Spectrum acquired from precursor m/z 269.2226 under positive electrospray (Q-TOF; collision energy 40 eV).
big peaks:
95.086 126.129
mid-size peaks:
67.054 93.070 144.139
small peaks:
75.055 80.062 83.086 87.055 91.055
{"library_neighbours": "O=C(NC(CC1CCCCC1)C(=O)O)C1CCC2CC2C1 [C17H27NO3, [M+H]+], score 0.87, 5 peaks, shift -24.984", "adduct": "[M+H]+", "formula": "C15H28N2O2", "fragments": "144.139 C8H18NO+, 126.129 C8H16N+, 95.086 C7H11+, 93.070 C7H9+, 83.086 C6H11+, 67.054 C5H7+", "smiles": "C1CCC1C(C)NC(=O)N(C)CC1CCCCC1O"}
